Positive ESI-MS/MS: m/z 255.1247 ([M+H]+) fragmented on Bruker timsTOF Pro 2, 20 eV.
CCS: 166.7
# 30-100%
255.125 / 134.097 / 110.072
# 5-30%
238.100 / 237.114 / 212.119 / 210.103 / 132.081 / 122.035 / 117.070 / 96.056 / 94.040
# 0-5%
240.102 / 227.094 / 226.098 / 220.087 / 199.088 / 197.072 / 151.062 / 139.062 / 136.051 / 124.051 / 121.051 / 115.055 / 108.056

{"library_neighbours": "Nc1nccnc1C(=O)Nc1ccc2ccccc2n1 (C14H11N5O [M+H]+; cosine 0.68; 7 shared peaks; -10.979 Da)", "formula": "C14H14N4O", "fragments": "238.100 C14H12N3O+, 237.114 C14H13N4+, 134.097 C9H12N+, 122.035 C5H4N3O+, 94.040 C4H4N3+", "smiles": "Nc1nccnc1C(=O)NC1(c2ccccc2)CC1"}
